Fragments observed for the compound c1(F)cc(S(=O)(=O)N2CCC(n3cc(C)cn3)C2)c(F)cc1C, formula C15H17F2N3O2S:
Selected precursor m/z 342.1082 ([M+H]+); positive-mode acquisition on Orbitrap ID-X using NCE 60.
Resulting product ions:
> 30 %: m/z 127.0353 [C7H5F2+],143.0303,155.0414
5–30 %: m/z 83.0602 [C4H7N2+],68.0494 [C4H6N+],190.9975 [C7H5F2O2S+],115.0353 [C6H5F2+],69.0572 [C4H7N+]
≤ 5 %: m/z 101.0197,107.0291 [C7H4F+],161.0412,95.0607 [C5H7N2+],97.0451
